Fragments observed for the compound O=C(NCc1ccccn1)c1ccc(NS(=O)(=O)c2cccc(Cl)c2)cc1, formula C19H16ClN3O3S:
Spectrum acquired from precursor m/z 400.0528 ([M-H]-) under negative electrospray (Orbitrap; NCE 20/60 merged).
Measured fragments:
strong (>30%): 226.098 400.053
medium (5-30%): 92.050 122.024 202.042 264.996
weak (<5%): 134.048 266.004
